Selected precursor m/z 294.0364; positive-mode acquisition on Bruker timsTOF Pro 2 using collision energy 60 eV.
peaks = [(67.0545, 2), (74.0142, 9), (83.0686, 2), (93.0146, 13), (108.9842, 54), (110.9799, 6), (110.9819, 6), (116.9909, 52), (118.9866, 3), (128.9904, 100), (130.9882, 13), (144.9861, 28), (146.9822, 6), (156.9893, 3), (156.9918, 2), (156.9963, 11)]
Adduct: [M+H]+
Formula: C11H13ClFNO3S
Groups: sulfonamide; benzene ring; aryl fluoride; aryl chloride
Smiles: C1CCOC1CNS(=O)(=O)c1ccc(Cl)cc1F
